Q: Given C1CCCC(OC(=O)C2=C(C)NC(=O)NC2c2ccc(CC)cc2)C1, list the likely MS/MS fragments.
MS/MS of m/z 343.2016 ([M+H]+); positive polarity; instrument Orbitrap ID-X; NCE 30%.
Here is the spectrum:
strong (>30%): 200.1070 [C13H14NO+] 201.0910 [C13H13O2+] 218.1177 [C13H16NO2+]
medium (5-30%): 155.0449 [C6H7N2O3+] 159.0804 [C11H11O+] 172.1119 [C12H14N+] 261.1237 [C14H17N2O3+] 343.2020 [C20H27N2O3+]
